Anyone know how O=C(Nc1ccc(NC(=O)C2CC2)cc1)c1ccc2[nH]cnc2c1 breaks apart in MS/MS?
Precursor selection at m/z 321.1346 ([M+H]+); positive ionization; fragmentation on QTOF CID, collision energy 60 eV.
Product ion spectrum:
ABUNDANT (30-100%): 117.0452 145.0401 | LESS ABUNDANT (5-30%): 90.0342 107.0610 119.0607 | LOW ABUNDANCE (0-5%): 92.0503
CCS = 174.9
